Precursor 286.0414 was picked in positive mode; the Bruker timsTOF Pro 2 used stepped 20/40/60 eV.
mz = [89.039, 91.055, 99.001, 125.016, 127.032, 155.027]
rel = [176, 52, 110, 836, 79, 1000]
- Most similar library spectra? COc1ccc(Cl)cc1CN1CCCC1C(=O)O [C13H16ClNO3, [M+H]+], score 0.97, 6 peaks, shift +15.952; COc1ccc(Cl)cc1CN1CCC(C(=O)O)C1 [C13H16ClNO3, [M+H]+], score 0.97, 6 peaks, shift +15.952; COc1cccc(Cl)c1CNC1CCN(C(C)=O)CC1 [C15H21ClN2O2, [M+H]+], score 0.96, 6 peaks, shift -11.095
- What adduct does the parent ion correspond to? [M+H]+
- Molecular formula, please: C11H12ClN3O2S
- Major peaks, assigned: 127.032 C7H8Cl+, 91.055 C7H7+, 89.039 C7H5+
- Telltale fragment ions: 91.055 = benzyl/tropylium
- What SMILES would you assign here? COc1cccc(Cl)c1Cn1cnnc1S(C)=O
